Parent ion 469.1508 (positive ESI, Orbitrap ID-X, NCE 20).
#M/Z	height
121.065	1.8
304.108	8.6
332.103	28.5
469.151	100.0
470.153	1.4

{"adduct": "[M+H]+", "formula": "C26H20N4O5", "rdbe": "19", "class": "Diazines / Pyrimidines and pyrimidine derivatives", "groups": "amide, methoxy, benzene ring, imidazole, pyrimidine", "smiles": "COc1ccc(-c2cc(=O)n3c4ccccc4n(CC(=O)Nc4ccc5c(c4)OCO5)c3n2)cc1"}
